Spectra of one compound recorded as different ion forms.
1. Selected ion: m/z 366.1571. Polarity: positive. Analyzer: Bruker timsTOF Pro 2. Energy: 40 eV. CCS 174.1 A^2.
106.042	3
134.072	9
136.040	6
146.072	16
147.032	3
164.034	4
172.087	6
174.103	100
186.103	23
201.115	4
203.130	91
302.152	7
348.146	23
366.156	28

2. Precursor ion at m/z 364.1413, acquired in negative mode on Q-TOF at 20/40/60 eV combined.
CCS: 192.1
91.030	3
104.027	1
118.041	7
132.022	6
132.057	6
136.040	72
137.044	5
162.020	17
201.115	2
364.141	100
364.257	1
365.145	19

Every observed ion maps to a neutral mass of 365.1498 from 366.1571 as [M+H]+; 365.1486 from 364.1413 as [M-H]-.
Q: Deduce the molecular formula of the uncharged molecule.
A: C19H19N5O3
Q: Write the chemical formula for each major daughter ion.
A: from the [M+H]+ precursor, 348.146 C19H18N5O2+, 203.130 C11H15N4+, 186.103 C11H12N3+, 174.103 C10H12N3+, 146.072 C8H8N3+
Q: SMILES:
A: O=C(Cc1ccc([N+](=O)[O-])cc1)N1CCCC(c2nnc3ccccn23)C1
